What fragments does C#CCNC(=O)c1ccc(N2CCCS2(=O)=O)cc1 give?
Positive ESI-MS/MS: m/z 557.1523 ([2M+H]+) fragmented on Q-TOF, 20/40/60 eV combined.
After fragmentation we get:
high, > 30 %: 187.0867 [C11H11N2O+] | mid, 5–30 %: 224.0344, 224.0387 [C10H10NO3S+]
CCS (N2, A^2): 218.8
